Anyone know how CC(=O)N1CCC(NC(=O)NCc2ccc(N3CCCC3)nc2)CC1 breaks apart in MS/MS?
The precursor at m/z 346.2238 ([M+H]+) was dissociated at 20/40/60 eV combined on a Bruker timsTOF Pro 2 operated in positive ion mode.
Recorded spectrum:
m/z	intensità %
106.0660	5
133.0779	9
149.1085	12
161.1087	100
162.0673	4
204.1143	7
346.2247	20
